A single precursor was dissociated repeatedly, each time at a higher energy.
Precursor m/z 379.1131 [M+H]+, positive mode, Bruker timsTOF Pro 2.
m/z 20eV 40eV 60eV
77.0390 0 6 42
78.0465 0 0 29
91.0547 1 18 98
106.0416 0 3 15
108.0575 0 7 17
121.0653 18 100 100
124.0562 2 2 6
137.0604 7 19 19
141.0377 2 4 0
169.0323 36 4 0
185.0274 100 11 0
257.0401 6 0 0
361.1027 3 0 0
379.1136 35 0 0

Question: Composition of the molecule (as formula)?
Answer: C18H19FN2O4S
Question: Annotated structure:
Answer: COc1ccc(S(=O)(=O)NC2CCN(c3ccccc3F)C2=O)c(C)c1
